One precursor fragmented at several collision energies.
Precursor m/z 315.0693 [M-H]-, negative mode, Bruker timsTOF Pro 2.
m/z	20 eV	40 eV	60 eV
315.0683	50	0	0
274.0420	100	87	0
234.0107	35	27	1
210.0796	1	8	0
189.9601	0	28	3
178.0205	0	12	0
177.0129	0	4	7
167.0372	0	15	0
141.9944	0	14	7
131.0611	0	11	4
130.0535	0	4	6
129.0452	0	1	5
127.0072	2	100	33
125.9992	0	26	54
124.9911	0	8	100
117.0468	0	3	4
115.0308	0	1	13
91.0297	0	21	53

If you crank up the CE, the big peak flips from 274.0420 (C10H13ClN3O2S-) to 124.9911 (C5H2ClN2-).
Formula	C12H17ClN4O2S
Smiles	CCNc1ncc(S(=O)(=O)NC(CC)CC#N)cc1Cl
Name	5-chloro-N-(1-cyanobutan-2-yl)-6-(ethylamino)pyridine-3-sulfonamide
